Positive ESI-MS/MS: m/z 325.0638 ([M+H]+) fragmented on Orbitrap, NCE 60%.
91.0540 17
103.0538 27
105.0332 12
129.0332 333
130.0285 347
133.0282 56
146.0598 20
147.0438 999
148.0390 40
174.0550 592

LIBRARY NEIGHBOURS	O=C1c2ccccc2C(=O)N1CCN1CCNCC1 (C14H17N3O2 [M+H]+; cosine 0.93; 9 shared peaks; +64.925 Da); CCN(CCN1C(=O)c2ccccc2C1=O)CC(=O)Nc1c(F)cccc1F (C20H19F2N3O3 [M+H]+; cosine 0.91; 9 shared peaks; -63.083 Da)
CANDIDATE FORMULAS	C16H14ClFO4 (+0.2 ppm), C17H12N2O3S (-1.0 ppm), C14H10F2N2O5 (+2.3 ppm); 47 CHNOPSFCl formulas within 5 ppm
FORMULA	C17H12N2O3S
FRAGMENTS	174.0550 C10H8NO2+; 130.0285 C8H4NO+; 129.0332 C9H5O+
SMILES	O=C1c2ccccc2C(=O)N1CCSc1nc2ccccc2o1
